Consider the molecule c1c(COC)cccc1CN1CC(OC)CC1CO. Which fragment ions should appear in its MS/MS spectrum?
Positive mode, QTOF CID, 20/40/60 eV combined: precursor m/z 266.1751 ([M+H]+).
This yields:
77.0388 25
79.0545 23
103.0546 16
105.0702 100
114.0916 2
130.0864 4
135.0808 23
234.1493 12
248.1647 2
266.1759 52
CCS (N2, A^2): 161.7
